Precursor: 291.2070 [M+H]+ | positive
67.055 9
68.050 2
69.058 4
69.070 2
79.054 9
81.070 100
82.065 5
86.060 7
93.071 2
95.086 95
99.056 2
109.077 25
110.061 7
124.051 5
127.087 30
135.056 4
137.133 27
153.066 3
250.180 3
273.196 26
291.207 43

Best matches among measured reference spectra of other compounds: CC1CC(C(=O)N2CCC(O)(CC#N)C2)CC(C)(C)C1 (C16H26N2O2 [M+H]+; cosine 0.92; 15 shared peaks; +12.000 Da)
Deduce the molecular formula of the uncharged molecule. C17H26N2O2
The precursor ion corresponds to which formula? C17H27N2O2+
Which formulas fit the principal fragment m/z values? 273.196 C17H25N2O+, 137.133 C10H17+, 127.087 C6H11N2O+, 109.077 C6H9N2+, 95.086 C7H11+, 81.070 C6H9+, 79.054 C6H7+, 67.055 C5H7+
Structure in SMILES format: N#CCC1(O)CCN(C(=O)C2CCC3CCCCC3C2)C1
Instrument: Bruker timsTOF Pro 2
Energy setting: 40 eV
CCS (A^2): 175.6
